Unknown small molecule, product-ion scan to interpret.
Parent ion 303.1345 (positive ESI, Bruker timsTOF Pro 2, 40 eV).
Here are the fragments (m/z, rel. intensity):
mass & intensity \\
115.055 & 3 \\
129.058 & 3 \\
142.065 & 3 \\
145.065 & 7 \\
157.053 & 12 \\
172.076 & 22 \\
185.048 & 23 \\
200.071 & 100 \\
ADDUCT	[M+H]+
FORMULA	C16H18N2O4
SMILES	COC(=O)CCNC(=O)c1c[nH]cc1-c1cccc(OC)c1
